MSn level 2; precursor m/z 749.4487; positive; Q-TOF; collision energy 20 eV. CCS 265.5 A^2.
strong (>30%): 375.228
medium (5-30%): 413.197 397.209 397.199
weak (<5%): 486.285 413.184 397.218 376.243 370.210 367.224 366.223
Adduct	[2M+H]+
Formula	C21H30N2O4
Fragments	375.228 C21H31N2O4+
